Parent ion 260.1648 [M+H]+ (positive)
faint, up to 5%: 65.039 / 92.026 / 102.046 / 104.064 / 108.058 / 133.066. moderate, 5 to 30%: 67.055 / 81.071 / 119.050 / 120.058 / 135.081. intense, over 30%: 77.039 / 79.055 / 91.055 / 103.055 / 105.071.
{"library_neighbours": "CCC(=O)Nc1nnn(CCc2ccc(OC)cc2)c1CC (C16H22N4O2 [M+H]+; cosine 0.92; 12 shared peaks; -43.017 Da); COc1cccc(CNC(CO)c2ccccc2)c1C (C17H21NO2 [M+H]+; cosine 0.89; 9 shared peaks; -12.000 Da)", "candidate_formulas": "C16H21NO2 (+1.1 ppm), C11H22ClN5 (+4.4 ppm), C11H21F4NO (+6.2 ppm), C9H18FN7O (+7.1 ppm); 7 CHNOPSFCl formulas within 10 ppm", "formula": "C16H21NO2", "fragments": "103.055 C8H7+; 79.055 C6H7+; 77.039 C6H5+", "diagnostic_ions": "91.055 = benzyl/tropylium; 77.039 = phenyl", "groups": "amide, methoxy, benzene ring", "smiles": "COc1cccc(CCNC(=O)CC2C=CCC2)c1", "instrument": "Bruker timsTOF Pro 2", "collision_energy": "60 eV", "ccs": "161.4"}
